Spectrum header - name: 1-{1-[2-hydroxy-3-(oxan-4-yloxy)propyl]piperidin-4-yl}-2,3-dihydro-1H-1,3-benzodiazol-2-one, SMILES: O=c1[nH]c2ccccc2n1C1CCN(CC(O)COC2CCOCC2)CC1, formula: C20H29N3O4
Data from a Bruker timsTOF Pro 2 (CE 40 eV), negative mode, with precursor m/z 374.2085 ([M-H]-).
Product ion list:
+++ (>30%): 374.2091 [C20H28N3O4-]; 133.0407 [C7H5N2O-] | ++ (5-30%): 216.1147 [C12H14N3O-]; 132.0324; 290.1510 [C15H20N3O3-]; 230.1290 [C13H16N3O-] | + (<5%): 272.1393 [C15H18N3O2-]; 228.1138 [C13H14N3O-]
